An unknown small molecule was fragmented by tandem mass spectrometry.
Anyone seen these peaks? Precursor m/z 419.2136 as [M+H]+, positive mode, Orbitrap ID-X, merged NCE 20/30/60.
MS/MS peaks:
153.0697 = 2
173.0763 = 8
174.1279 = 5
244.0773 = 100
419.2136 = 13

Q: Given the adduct [M+H]+, what is the neutral mass? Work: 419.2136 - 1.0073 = 418.2063 Da.
Elemental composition C26H27FN2O2 (+1.6 ppm, RDBE 14), picked from 57 formulas within 5 ppm.
Breaking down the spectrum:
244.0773 C14H11FNO2+, loss of C12H17N
174.1279 C12H16N+, loss of C14H12FNO2
173.0763 C12H10F+, loss of C14H18N2O2
Class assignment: Benzene and substituted derivatives / Diphenylethers
Identity: Aticaprant, C26H27FN2O2, structure O(c1ccc(CN2CCCC2c2cc(C)cc(C)c2)cc1)c1ccc(C(N)=O)cc1F.
